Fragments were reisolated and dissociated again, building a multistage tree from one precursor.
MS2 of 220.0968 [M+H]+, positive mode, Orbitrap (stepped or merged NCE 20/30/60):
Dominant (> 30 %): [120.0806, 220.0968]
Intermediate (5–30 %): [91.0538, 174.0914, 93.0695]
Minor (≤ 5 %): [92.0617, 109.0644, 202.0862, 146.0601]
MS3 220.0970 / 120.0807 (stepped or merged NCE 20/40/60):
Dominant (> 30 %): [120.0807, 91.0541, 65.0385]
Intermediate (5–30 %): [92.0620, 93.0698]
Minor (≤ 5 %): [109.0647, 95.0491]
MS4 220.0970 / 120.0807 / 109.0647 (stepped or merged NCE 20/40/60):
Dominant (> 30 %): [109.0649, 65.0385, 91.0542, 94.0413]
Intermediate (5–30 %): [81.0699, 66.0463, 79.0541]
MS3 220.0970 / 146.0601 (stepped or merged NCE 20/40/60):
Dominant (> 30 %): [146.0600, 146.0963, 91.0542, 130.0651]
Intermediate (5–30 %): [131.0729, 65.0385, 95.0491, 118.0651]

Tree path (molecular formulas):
C12H14NO3+, minus C4H4O3 gives C8H10N+
C12H14NO3+, minus C3H6O2 gives C9H8NO+
Q: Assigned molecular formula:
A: C12H13NO3
Q: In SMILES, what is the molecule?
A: Cc1cccc(N2CC(C(=O)O)CC2=O)c1
